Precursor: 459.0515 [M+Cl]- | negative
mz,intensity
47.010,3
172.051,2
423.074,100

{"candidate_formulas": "C19H19F2N2O3PS (-0.3 ppm), C18H15F3N4O3S (+0.9 ppm), C22H18FN2O2PS (+2.4 ppm), C25H16ClF3O (-4.9 ppm); 141 CHNOPSFCl formulas within 5 ppm", "formula": "C18H15F3N4O3S", "precursor_ion": "C18H15ClF3N4O3S-", "smiles": "C(Cn1ccn2nc(-c3ccco3)cc12)NS(=O)(=O)c1ccc(C(F)(F)F)cc1", "instrument": "Orbitrap ID-X", "collision_energy": "NCE 15%"}
